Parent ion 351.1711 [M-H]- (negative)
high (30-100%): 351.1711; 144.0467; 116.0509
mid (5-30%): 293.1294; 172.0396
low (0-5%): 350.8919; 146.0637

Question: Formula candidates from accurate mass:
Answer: C21H24N2O3 (-0.9 ppm), C14H21FN8O2 (+3.5 ppm), C10H24N8O6 (-9.9 ppm); 48 CHNOPSFCl formulas within 10 ppm
Question: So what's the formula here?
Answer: C21H24N2O3
Question: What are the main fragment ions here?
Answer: 293.1294 C18H17N2O2-, 172.0396 C10H6NO2-, 144.0467 C9H6NO-, 116.0509 C8H6N-
Question: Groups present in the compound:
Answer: amide; lactam; alcohol; benzene ring
Question: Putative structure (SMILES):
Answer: CC(C)(O)CN(Cc1ccccc1)C(=O)CC1C(=O)Nc2ccccc21
Question: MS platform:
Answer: Bruker timsTOF Pro 2
Question: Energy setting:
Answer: 20/40/60 eV combined
Question: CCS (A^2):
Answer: 191.3
